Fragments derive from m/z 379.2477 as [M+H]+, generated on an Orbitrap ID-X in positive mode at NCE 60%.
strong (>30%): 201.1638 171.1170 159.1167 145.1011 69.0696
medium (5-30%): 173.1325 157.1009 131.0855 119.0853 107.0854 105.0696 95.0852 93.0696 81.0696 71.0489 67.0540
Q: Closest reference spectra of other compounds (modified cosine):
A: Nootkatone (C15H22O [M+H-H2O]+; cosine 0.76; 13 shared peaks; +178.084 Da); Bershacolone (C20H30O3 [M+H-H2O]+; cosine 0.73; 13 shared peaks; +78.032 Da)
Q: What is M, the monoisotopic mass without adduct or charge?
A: 378.2406
Q: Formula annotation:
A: C22H34O5
Q: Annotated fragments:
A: 201.1638 C15H21+; 171.1170 C13H15+; 159.1167 C12H15+; 145.1011 C11H13+; 69.0696 C5H9+
Q: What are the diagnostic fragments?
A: 69.0696 = prenyl cation
Q: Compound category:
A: Prenol lipids / Diterpenoids
Q: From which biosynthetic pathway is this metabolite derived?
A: Terpenoids; Diterpenoids
Q: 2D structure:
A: CC(=O)OCC1=CCC2C(C)(C)CCCC2(C)C12CCC(C)(CC(=O)O)O2
Q: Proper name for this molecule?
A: 17-Acetoxygrindelic acid
Q: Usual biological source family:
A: Asteraceae
